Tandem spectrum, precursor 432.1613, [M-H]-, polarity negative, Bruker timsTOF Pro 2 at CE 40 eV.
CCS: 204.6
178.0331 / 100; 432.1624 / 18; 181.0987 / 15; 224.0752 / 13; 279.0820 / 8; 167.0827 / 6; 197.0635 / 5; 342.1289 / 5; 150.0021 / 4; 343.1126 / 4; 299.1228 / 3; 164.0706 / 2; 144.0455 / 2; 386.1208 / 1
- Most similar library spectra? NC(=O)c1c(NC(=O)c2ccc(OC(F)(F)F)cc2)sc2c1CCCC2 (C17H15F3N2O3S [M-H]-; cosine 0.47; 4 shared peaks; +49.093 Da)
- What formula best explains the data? C21H27N3O5S
- Can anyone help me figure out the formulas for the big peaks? 224.0752 C11H14NO2S-, 197.0635 C10H13O2S-, 181.0987 C9H13N2O2-, 178.0331 C9H8NOS-, 167.0827 C8H11N2O2-
- Which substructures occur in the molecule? ester, amide, imide, urea, thiophene
- Tentative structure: CCOC(=O)c1c(NC(=O)CN2C(=O)NC3(CCCCC3)C2=O)sc2c1CCCC2
